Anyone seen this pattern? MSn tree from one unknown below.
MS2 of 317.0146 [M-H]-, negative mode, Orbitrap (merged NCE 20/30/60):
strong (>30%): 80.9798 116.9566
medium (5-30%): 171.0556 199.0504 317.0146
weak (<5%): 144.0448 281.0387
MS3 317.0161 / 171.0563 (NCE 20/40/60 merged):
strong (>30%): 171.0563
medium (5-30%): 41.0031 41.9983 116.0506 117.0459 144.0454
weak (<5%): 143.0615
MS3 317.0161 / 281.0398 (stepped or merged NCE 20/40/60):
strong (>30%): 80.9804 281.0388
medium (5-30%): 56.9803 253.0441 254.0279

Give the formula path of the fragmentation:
C15H10ClN2O2S-, minus C5H3ClOS gives C10H7N2O-
C15H10ClN2O2S-, minus ClH gives C15H9N2O2S-
1. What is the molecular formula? C15H11ClN2O2S
2. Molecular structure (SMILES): O=C(NCc1cncc(-c2ccoc2)c1)c1ccc(Cl)s1
